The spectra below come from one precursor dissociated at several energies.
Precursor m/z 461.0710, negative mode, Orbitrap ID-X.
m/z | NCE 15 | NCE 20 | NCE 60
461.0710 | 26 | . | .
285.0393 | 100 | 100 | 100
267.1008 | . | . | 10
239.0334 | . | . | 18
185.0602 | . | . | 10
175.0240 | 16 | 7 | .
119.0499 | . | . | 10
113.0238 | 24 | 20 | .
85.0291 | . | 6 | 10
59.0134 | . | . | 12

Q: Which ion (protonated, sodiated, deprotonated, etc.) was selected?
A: [M-H]-
Q: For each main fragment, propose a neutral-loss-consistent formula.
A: 285.0393 C15H9O6-, 239.0334 C14H7O4-, 175.0240 C6H7O6-, 113.0238 C5H5O3-, 85.0291 C4H5O2-, 59.0134 C2H3O2-
Q: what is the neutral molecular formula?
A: C21H18O12
Q: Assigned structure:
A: O=C(O)C1OC(Oc2cc3oc(-c4ccc(O)cc4)cc(=O)c3c(O)c2O)C(O)C(O)C1O
Q: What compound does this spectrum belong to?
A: Scutellarin
